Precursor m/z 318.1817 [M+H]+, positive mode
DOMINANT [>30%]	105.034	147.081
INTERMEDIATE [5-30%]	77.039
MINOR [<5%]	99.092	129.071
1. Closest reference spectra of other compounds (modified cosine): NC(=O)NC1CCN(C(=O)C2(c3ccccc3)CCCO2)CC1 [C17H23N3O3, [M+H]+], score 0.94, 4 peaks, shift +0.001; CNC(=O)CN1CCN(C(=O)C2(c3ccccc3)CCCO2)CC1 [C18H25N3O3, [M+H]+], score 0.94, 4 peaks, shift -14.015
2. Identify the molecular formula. C17H23N3O3
3. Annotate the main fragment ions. 147.081 C10H11O+; 105.034 C7H5O+; 77.039 C6H5+
4. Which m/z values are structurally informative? 77.039 = phenyl
5. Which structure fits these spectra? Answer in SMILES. NC(=O)CN1CCN(C(=O)C2(c3ccccc3)CCCO2)CC1
6. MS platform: Bruker timsTOF Pro 2
7. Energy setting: 40 eV
8. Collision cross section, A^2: 176.7
